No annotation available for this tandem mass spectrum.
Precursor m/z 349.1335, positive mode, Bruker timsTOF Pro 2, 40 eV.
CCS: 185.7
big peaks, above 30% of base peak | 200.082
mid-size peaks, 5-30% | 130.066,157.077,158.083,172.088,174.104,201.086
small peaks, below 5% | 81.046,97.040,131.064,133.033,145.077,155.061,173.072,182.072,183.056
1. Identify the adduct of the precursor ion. [M+H]+
2. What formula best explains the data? C16H20N4O3S
3. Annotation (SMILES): CC1(NC(=O)Nc2cn(-c3ccccc3)nc2C)CCS(=O)(=O)C1
